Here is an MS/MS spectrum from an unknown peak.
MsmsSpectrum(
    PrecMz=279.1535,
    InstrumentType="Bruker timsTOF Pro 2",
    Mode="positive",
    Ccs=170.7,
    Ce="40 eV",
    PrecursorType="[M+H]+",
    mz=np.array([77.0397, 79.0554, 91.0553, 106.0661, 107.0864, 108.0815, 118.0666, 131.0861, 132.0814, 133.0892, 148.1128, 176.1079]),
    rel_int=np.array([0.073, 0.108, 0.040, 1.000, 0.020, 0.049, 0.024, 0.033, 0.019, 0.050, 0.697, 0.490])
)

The [M+H]+ assignment implies a neutral mass of 279.1535 - 1.0073 = 278.1462 Da.
Mass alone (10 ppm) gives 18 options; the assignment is C15H22N2OS, error +3.4 ppm, RDBE 6.
Product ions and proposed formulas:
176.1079 C11H14NO+, loss of C4H9NS
148.1128 C10H14N+, loss of C5H9NOS
133.0892 C9H11N+, loss of C6H12NOS
108.0815 C7H10N+, loss of C8H13NOS
106.0661 C7H8N+, loss of C8H15NOS
91.0553 C7H7+, loss of C8H16N2OS
77.0397 C6H5+, loss of C9H18N2OS; phenyl
Suggested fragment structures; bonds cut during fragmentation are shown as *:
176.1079 *C(=O)c1ccc(C)c(NC(C)C)c1
148.1128 *c1ccc(C)c(NC(C)C)c1
108.0815 *Nc1cc(*)ccc1C
106.0661 *Nc1cc(*)ccc1C
Pretty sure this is Cc1ccc(C(=O)N2CCSCC2)cc1NC(C)C - formula checks out as C15H22N2OS.
